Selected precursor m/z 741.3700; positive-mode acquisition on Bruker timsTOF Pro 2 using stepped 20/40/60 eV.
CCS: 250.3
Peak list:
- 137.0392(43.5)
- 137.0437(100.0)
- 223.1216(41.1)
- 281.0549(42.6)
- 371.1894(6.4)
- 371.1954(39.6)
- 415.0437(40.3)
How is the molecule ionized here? [2M+H]+. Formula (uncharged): C20H23FN4O2. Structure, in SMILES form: Cc1ccc(C(=O)N2CCN(C(=O)NCc3ccncc3C)CC2)cc1F. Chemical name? 4-(3-fluoro-4-methylbenzoyl)-N-[(3-methylpyridin-4-yl)methyl]piperazine-1-carboxamide.
